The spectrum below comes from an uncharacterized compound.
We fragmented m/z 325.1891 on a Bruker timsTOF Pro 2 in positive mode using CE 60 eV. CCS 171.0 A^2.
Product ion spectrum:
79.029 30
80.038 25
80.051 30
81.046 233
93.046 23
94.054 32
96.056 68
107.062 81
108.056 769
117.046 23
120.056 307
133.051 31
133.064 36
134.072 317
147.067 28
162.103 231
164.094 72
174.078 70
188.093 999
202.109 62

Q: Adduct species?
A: [M+H]+
Q: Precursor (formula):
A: C16H21N8+
Q: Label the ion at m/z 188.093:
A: C9H10N5+
Q: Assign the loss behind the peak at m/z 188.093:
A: C7H11N3
Q: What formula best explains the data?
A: C16H20N8
Q: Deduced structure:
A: CN(c1ncnc2c1cnn2C)C1CCCN(c2cccnn2)C1
Q: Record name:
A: N-methyl-N-{1-methyl-1H-pyrazolo[3,4-d]pyrimidin-4-yl}-1-(pyridazin-3-yl)piperidin-3-amine
